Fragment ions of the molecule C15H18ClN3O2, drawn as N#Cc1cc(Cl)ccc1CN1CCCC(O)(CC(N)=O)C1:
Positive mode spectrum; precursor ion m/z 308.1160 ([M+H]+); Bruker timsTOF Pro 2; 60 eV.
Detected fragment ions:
dominant (>30%): 150.0111 [C8H5ClN+] | intermediate (5-30%): 114.0349 [C8H4N+], 123.0003 [C7H4Cl+]
